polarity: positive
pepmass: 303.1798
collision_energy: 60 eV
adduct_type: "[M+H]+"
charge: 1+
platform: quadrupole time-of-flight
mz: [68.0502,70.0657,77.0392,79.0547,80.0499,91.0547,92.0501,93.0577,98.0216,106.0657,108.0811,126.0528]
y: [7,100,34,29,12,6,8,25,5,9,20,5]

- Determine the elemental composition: C14H21F3N4
- Output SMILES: FC(F)(F)C1CCCCCN1Cc1cn(C2CCC2)nn1
- So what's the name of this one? 1-[(1-cyclobutyl-1H-1,2,3-triazol-4-yl)methyl]-2-(trifluoromethyl)azepane
